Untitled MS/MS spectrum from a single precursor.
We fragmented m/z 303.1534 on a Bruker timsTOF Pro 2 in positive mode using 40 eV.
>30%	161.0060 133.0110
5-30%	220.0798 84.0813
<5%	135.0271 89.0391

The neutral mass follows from [M+H]+ as 303.1534 - 1.0073 = 302.1461 Da.
formula_candidates=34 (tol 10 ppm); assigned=C17H22N2OS; error=+2.8 ppm; rdbe=8
Product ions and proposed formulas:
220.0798 C12H14NOS+, loss of C5H9N
161.0060 C9H5OS+, loss of C8H18N2
135.0271 C8H7S+, loss of C9H16N2O
133.0110 C8H5S+, loss of C9H18N2O
84.0813 C5H10N+, loss of C12H13NOS; tetrahydropyridinium (piperidine type)
Substructures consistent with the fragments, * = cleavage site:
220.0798 *N(CCC)C(=O)c1ccc2sccc2c1
161.0060 *C(=O)c1ccc2sccc2c1
135.0271 *c1ccc2sccc2c1
133.0110 *c1ccc2sccc2c1
The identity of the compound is CCCN(C(=O)c1ccc2sccc2c1)C1CCNCC1, formula C17H22N2OS.
